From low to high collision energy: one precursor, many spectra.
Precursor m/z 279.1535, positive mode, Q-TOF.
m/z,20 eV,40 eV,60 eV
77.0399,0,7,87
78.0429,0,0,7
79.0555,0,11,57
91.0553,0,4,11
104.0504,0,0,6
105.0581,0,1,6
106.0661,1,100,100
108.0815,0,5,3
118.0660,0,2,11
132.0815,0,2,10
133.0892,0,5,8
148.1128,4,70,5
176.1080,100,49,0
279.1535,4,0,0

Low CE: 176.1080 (C11H14NO+) most intense. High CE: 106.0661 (C7H8N+) most intense.
Which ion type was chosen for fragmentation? [M+H]+. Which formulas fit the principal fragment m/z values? 176.1080 C11H14NO+, 148.1128 C10H14N+, 132.0815 C9H10N+, 118.0660 C8H8N+, 106.0661 C7H8N+, 91.0553 C7H7+, 77.0399 C6H5+. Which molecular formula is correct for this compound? C15H22N2OS. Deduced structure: Cc1ccc(C(=O)N2CCSCC2)cc1NC(C)C.
